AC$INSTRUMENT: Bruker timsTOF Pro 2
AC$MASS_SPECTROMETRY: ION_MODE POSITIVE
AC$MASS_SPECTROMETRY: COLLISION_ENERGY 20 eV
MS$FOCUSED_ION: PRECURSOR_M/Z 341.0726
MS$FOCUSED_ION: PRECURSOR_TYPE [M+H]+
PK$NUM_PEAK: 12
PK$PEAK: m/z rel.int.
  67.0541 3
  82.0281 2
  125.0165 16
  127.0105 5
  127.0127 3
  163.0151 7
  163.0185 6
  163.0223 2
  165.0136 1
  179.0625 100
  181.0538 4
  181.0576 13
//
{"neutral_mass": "340.0648", "candidate_formulas": "C12H12N4O8 (-0.6 ppm), C15H17ClN2O3S (+1.4 ppm), C15H11F3N2O4 (-5.2 ppm); 120 CHNOPSFCl formulas within 10 ppm", "formula": "C15H17ClN2O3S", "precursor_ion": "C15H18ClN2O3S+", "fragments": "179.0625 C11H12Cl+", "smiles": "O=S(=O)(Cc1ccon1)NC(c1ccc(Cl)cc1)C1CCC1"}
